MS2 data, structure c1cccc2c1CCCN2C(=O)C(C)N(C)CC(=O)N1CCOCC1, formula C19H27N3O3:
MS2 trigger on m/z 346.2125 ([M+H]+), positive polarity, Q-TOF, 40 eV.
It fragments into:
strong (>30%): 185.1293
medium (5-30%): 70.0653 72.0810 146.0971
weak (<5%): 98.0604 100.0758 114.0920
